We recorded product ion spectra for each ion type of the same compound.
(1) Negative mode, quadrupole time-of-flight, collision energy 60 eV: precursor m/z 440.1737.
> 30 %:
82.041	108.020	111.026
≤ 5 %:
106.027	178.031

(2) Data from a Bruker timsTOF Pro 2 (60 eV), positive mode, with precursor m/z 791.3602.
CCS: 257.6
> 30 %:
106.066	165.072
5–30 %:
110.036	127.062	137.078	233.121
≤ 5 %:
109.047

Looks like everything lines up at 395.1755 from 440.1737 as [M+HCOO]-, 395.1765 from 791.3602 as [2M+H]+ neutral.
1. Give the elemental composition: C21H22FN5O2
2. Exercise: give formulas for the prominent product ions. from the [2M+H]+ precursor, 127.062 C4H7N4O+
3. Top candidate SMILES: O=C(Nc1ccn(CCc2ccncc2)n1)NC1CCCOc2cc(F)ccc21
